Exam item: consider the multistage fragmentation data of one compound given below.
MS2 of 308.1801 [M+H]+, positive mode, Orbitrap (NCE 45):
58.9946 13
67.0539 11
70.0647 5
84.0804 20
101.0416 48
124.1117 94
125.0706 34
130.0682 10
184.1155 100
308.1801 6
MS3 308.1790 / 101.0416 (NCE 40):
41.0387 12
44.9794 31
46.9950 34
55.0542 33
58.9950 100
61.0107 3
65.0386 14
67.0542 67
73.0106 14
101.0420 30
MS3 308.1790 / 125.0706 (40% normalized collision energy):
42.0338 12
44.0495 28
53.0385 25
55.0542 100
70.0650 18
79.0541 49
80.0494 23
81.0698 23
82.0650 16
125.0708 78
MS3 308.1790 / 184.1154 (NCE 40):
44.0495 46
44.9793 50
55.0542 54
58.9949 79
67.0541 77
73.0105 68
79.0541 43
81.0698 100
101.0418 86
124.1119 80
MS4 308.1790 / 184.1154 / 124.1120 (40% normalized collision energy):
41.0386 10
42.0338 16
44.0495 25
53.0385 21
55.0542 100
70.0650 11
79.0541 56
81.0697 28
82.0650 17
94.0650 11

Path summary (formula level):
C16H26N3OS+, minus C11H17N3O gives C5H9S+
C16H26N3OS+, minus C10H17NS gives C6H9N2O+
C16H26N3OS+, minus C6H8N2O gives C10H18NS+, minus C2H4S gives C8H14N+
{"formula": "C16H25N3OS", "smiles": "C1CC(N2CCC(Oc3ncc(CC)cn3)CC2)CCS1", "name": "5-ethyl-2-{[1-(thian-4-yl)piperidin-4-yl]oxy}pyrimidine"}
